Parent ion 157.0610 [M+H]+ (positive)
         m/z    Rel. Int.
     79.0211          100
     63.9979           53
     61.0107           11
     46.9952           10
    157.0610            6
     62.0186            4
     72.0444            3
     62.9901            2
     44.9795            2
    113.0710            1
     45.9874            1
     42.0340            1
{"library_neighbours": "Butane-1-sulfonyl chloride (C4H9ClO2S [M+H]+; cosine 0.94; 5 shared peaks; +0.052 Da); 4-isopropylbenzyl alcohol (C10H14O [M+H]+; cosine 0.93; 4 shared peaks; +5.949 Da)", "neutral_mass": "156.0535", "formula": "C6H8N2O3", "groups": "carboxylic acid", "smiles": "CN(C)c1ncc(C(=O)O)o1", "instrument": "Orbitrap ID-X", "collision_energy": "stepped or merged NCE 20/30/60"}
